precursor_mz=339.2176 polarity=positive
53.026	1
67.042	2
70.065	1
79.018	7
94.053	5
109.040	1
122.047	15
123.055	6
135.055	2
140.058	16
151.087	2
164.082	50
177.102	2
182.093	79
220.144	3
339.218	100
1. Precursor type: [M+H]+
2. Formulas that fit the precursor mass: C20H26N4O (-1.0 ppm), C12H28ClFN8 (-1.8 ppm), C17H35FOS2 (-3.0 ppm); 12 CHNOPSFCl formulas within 5 ppm
3. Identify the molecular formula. C20H26N4O
4. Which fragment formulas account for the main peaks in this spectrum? 164.082 C8H10N3O+; 122.047 C6H6N2O+; 79.018 C5H3O+
5. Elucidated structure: CC1Cn2nc(C(=O)N3CCC(Cc4ccccc4)CC3)cc2CN1
6. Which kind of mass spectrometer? Orbitrap ID-X
7. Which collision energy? merged NCE 15/20/45/60
